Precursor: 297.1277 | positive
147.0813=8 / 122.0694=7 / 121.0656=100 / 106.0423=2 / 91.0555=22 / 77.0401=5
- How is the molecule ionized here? [M+H]+
- Give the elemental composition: C14H20N2O3S
- Note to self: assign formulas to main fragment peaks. 121.0656 C8H9O+; 91.0555 C7H7+; 77.0401 C6H5+
- Which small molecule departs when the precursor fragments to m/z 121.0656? C6H12N2O2S
- Indicative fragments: 91.0555 = benzyl/tropylium, 77.0401 = phenyl
- State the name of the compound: 3-ethyl-1-(2-{[(3-methoxyphenyl)methyl]sulfanyl}propanoyl)urea
- Suggested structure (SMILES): CCNC(=O)NC(=O)C(C)SCc1cccc(OC)c1
- Which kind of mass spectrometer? Bruker timsTOF Pro 2
- CE: 40 eV
- Collision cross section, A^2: 161.2
